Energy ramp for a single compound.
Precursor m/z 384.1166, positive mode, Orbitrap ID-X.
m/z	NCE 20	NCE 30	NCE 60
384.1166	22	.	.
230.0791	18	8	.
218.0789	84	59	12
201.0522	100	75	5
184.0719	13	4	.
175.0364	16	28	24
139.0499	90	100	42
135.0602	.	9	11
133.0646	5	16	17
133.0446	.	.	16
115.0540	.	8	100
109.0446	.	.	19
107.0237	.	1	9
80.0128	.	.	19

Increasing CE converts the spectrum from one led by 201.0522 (C10H8F3O+) to one led by 115.0540 (C9H7+).
Question: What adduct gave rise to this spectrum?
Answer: [M+H]+
Question: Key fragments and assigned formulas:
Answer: 230.0791 C11H11F3NO+, 218.0789 C10H11F3NO+, 201.0522 C10H8F3O+, 184.0719 C7H10N3O3+, 175.0364 C8H6F3O+, 139.0499 C6H7N2O2+, 133.0646 C9H9O+, 115.0540 C9H7+
Question: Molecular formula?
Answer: C17H16F3N3O4
Question: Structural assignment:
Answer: COC(=O)c1cnn(CC(=O)NC2(c3ccc(OC(F)(F)F)cc3)CC2)c1
